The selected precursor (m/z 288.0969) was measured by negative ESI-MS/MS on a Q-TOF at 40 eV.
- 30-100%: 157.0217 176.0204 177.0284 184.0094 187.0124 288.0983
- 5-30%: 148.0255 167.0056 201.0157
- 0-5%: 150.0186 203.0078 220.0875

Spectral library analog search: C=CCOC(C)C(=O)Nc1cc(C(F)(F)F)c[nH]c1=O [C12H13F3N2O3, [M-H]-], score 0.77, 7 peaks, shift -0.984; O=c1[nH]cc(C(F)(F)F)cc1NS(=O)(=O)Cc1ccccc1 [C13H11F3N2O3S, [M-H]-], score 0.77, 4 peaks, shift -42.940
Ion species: [M-H]-
Deduce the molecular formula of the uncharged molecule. C12H14F3N3O2
Groups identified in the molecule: amide; primary amine; pyridine; trifluoromethyl
What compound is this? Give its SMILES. C(F)(F)(F)c1c[nH]c(=O)c(NC(=O)C2(N)CCCC2)c1
Name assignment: 1-amino-N-[2-oxo-5-(trifluoromethyl)-1,2-dihydropyridin-3-yl]cyclopentane-1-carboxamide
